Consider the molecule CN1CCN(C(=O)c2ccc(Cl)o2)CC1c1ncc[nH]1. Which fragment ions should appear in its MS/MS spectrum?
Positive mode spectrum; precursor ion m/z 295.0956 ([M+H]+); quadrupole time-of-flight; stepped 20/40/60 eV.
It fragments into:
# Dominant
98.084 [C5H10N2+] 227.059 [C10H12ClN2O2+]
# Intermediate
97.077 [C5H9N2+] 128.975 [C5H2ClO2+] 295.096 [C13H16ClN4O2+]
# Minor
69.046 [C3H5N2+] 72.985 [C3H2Cl+] 83.061 [C4H7N2+] 163.088
